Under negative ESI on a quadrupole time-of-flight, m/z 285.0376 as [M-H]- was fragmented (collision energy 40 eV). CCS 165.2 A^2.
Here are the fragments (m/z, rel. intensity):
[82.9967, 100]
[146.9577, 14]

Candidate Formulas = C11H14N2O3S2 (+1.0 ppm), C8H15O9P (-1.7 ppm), C10H10F4O5 (-5.5 ppm), C14H5F3N4 (-6.1 ppm), C9H13F3N2OS2 (+9.6 ppm); 53 CHNOPSFCl formulas within 10 ppm
Formula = C11H14N2O3S2
Precursor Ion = C11H13N2O3S2-
Smiles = CC(C)(C)c1cc(NS(=O)(=O)c2cccs2)no1
